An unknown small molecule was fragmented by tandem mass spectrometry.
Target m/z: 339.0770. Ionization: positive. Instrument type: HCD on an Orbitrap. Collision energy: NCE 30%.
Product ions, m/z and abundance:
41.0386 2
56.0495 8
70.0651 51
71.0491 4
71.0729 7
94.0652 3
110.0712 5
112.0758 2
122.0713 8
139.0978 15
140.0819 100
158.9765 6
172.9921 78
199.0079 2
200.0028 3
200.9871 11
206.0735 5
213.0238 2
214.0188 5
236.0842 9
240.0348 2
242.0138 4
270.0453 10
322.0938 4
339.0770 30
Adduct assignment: [M+H]+
Ion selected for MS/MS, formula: C15H17Cl2N4O+
Fragment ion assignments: 270.0453 C13H14Cl2NO+; 200.9871 C9H7Cl2O+; 172.9921 C8H7Cl2+; 139.0978 C6H11N4+; 70.0651 C4H8N+
What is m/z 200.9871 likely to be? C9H7Cl2O+
Which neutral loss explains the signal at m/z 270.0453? C2H3N3
Identify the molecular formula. C15H16Cl2N4O
How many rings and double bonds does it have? 9
SMILES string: O=C(CCc1c(Cl)cccc1Cl)N1CC(Cn2ccnn2)C1
